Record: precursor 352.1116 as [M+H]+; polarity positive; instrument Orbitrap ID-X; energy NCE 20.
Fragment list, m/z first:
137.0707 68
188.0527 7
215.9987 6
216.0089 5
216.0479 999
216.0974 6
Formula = C19H17N3O2S
Smiles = NC(=O)c1cccc(NC(=O)c2c(-n3cccc3)sc3c2CCC3)c1
